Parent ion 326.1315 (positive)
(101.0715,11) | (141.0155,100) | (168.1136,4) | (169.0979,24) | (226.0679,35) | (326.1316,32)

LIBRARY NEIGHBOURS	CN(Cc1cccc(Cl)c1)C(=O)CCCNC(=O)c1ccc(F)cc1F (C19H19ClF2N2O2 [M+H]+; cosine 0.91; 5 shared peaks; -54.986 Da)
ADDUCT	[M+H]+
CANDIDATE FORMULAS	C7H19ClF3N7O2 (+0.4 ppm), C15H17F2N3O3 (+1.3 ppm), C9H18F2N7O2P (+4.5 ppm), C8H20FN9S2 (-7.7 ppm); 47 CHNOPSFCl formulas within 10 ppm
FORMULA	C15H17F2N3O3
FRAGMENTS	226.0679 C11H10F2NO2+, 168.1136 C8H14N3O+, 141.0155 C7H3F2O+, 101.0715 C4H9N2O+
SMILES	O=C1CN(C(=O)CCCNC(=O)c2ccc(F)cc2F)CCN1
NAME	2,4-difluoro-N-[4-oxo-4-(3-oxopiperazin-1-yl)butyl]benzamide
INSTRUMENT	Bruker timsTOF Pro 2
COLLISION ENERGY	20 eV
CCS	175.6
